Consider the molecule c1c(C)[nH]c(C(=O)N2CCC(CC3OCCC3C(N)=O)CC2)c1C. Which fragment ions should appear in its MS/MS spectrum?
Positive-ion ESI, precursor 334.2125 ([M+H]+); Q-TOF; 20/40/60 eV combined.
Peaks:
{213.161 , 999 = C11H21N2O2+ / 122.060 , 344 = C7H8NO+ / 195.150 , 232 = C11H19N2O+ / 334.213 , 178 = C18H28N3O3+ / 196.134 , 118 = C11H18NO2+ / 239.140 , 81 = C12H19N2O3+ / 110.097 , 71 = C7H12N+ / 94.065 , 52 = C6H8N+ / 178.123 , 41 = C11H16NO+ / 82.065 , 39 = C5H8N+ / 93.070 , 36 = C7H9+ / 91.054 , 34 = C7H7+}
CCS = 174.8
